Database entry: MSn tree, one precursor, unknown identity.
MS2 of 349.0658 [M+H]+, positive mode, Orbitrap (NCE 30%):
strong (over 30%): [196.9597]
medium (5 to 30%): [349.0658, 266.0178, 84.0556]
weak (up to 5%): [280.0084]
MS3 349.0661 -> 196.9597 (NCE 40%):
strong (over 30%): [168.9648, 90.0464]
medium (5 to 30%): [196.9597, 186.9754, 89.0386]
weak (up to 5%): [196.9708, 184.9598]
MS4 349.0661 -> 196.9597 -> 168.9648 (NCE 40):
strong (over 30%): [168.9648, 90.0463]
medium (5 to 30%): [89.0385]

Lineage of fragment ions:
C15H18BrN4O+ -(C7H12N4)-> C8H6BrO+ -(CO)-> C7H6Br+
1. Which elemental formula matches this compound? C15H17BrN4O
2. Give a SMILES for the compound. Cc1ccc(Br)cc1C(=O)N1CCCC1c1nncn1C
